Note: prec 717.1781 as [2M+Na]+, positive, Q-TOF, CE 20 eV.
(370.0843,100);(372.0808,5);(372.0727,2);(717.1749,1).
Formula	C16H17N3O4S
Rdbe	10
